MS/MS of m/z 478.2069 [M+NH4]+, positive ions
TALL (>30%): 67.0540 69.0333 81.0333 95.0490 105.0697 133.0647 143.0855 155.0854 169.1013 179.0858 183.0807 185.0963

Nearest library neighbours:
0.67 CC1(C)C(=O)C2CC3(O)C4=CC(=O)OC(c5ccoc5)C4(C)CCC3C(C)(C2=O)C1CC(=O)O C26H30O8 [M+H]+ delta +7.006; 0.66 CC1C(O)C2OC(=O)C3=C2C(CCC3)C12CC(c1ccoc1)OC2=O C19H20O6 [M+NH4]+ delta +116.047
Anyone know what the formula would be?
C24H28O9
What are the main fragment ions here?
185.0963 C13H13O+; 133.0647 C9H9O+; 105.0697 C8H9+; 95.0490 C6H7O+; 81.0333 C5H5O+; 69.0333 C4H5O+; 67.0540 C5H7+
What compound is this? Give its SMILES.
CC(=O)OCC12C(=O)CC(C)C3(CC(c4ccoc4)OC3=O)C1CCC(OC(C)=O)C21CO1
Known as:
Teucryeminone
Known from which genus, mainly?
Teucrium
Which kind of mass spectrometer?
Orbitrap ID-X
Which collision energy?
NCE 60%
